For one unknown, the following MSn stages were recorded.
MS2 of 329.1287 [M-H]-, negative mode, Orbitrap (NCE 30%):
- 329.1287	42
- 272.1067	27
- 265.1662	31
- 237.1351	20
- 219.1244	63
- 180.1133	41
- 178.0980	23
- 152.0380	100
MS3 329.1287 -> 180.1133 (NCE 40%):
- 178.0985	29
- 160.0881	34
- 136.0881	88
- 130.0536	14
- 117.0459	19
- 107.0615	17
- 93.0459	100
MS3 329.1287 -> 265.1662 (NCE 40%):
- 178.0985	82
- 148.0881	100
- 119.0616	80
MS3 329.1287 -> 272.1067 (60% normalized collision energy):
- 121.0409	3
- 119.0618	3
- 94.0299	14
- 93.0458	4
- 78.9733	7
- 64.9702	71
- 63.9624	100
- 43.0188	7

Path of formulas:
C13H21N4O4S- -(C4H7NO3S)-> C9H14N3O-
C13H21N4O4S- -(C2H3NO)-> C11H18N3O3S-
1. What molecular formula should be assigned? C13H22N4O4S
2. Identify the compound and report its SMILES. CCOCCNS(=O)(=O)c1cccc(N(C)CC(=O)NC)n1
